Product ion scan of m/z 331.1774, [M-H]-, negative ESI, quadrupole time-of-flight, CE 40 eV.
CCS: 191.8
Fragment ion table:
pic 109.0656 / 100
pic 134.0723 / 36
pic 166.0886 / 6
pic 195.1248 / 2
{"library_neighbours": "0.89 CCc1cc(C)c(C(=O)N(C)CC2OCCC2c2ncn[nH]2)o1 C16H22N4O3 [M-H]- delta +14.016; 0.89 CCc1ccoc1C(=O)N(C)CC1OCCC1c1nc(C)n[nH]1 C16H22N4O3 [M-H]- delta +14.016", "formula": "C17H24N4O3", "fragments": "166.0886 C9H12NO2-, 134.0723 C7H8N3-, 109.0656 C7H9O-", "rdbe": "8", "smiles": "CCc1oc(C(=O)N(C)CC2OCCC2c2nc(C)n[nH]2)cc1C"}
